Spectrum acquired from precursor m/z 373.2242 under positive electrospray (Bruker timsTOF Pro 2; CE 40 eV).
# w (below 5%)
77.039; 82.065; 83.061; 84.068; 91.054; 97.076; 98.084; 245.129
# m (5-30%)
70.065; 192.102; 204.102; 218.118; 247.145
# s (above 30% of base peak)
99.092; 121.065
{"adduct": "[M+H]+", "neutral_mass": "372.2161", "diagnostic_ions": "91.054 = benzyl/tropylium", "formula": "C20H28N4O3", "smiles": "COc1cccc(CC(=O)N2CCN(Cc3noc(CC(C)C)n3)CC2)c1"}
